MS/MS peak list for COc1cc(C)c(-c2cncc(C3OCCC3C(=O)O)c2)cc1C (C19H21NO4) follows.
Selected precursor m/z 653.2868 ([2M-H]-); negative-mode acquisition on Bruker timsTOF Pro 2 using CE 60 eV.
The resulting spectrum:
BEGIN PEAKS
236.1085; 257 [C16H14NO-],
237.1169; 363,
250.1226; 24 [C17H16NO-],
252.1399; 1000 [C17H18NO-],
326.1419; 95 [C19H20NO4-]
END PEAKS
Ion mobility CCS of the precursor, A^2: 244.6
